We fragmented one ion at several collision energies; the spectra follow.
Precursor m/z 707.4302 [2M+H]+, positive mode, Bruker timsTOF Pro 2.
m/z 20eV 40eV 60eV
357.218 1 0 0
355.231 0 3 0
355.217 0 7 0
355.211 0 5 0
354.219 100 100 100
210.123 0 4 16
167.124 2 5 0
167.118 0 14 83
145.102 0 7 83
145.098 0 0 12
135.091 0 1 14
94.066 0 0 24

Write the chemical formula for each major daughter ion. 354.219 C21H28N3O2+, 210.123 C10H16N3O2+, 167.118 C9H15N2O+, 145.102 C11H13+, 145.098 C6H13N2O2+, 135.091 C8H11N2+, 94.066 C6H8N+
Formula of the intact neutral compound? C21H27N3O2
Resolved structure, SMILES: COCCN(Cc1cccnc1)C(=O)NC1CCCc2ccc(C)cc21
